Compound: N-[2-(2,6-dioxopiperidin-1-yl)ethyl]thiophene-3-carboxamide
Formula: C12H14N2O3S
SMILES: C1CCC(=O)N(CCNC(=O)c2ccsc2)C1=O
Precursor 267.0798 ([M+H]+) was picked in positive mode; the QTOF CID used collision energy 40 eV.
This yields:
82.9950 (91), 110.9901 (999), 139.0870 (47), 140.0713 (51), 154.0327 (24)
